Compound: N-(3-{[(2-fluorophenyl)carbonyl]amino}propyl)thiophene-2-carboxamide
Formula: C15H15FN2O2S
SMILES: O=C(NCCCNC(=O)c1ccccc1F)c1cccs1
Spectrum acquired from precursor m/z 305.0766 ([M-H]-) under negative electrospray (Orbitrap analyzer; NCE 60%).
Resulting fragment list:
|ProductMz|Intensity|Annotation|
|:-:|:-:|:-:|
|41.998|1.00|CNO-|
|75.023|0.09|C6H3-|
|81.045|0.09|C4H5N2-|
|82.995|0.85|C4H3S-|
|92.050|0.05|C6H6N-|
|95.030|0.21|C6H4F-|
|156.012|0.10||
